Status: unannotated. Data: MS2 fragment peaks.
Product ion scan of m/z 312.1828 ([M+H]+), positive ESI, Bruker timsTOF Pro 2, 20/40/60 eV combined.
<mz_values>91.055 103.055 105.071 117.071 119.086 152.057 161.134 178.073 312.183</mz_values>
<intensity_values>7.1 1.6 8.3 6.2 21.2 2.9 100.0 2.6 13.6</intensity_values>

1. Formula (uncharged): C17H21N5O
2. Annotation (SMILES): CC(C)Cc1ccc(C(C)NC(=O)Cn2cnnc2C#N)cc1
